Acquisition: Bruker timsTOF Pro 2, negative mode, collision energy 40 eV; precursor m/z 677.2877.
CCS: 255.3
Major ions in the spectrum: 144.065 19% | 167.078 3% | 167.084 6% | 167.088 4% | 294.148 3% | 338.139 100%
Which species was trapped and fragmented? [2M-H]-. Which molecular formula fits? C20H21NO4. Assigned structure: O=C(O)CC1CN(C(=O)C(c2ccccc2)c2ccccc2)CCO1.
